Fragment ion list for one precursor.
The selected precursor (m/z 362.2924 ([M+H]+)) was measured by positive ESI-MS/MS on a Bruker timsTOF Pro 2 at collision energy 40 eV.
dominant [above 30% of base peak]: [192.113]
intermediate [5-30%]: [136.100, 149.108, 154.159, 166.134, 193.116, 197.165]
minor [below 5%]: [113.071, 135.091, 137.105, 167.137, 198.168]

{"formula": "C20H35N5O", "smiles": "Cc1cn2c(n1)C(CNC(=O)NC(C)CN1CC(C)CC(C)C1)CCC2", "name": "1-[1-(3,5-dimethylpiperidin-1-yl)propan-2-yl]-3-({2-methyl-5H,6H,7H,8H-imidazo[1,2-a]pyridin-8-yl}methyl)urea"}
